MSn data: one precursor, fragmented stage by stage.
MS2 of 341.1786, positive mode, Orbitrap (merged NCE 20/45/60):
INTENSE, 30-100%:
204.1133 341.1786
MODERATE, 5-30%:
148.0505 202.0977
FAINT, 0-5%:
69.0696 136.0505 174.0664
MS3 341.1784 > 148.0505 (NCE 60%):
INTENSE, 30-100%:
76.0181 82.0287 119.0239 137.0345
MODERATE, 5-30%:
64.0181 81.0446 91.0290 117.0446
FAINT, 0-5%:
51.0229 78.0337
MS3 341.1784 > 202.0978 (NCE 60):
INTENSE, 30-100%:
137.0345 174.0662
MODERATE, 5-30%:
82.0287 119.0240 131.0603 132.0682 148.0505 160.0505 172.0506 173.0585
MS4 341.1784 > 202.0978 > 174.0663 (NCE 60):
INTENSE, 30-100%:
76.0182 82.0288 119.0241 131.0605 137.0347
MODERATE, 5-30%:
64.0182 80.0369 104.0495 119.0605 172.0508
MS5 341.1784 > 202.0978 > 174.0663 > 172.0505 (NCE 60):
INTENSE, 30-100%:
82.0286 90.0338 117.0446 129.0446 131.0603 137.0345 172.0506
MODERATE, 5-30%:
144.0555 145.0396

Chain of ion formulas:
C16H23F2N4O2+ -(C9H17F2NO)-> C7H6N3O+
C16H23F2N4O2+ -(C5H11F2NO)-> C11H12N3O+ -(C2H4)-> C9H8N3O+ -(H2)-> C9H6N3O+
Adduct: [M+H]+
Formula: C16H22F2N4O2
Smiles: O=C(Nc1ccc(N2CCCCC2)nc1)N1CCOCC(F)(F)C1
